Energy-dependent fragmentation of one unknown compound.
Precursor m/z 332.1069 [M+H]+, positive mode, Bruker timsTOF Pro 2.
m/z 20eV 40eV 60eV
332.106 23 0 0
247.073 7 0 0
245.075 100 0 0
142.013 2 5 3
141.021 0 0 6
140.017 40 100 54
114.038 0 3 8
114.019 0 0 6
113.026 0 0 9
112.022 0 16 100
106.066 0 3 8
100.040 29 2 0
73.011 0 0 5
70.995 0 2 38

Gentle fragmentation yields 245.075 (C13H13N2OS+) as the main ion, while stronger fragmentation makes 112.022 (C5H6NS+) the main ion.
fragments	245.075 C13H13N2OS+, 140.017 C6H6NOS+, 112.022 C5H6NS+, 100.040 C4H6NO2+
formula	C16H17N3O3S
smiles	Cc1nc(C)c(C(=O)Nc2ccc(CN3CCOC3=O)cc2)s1
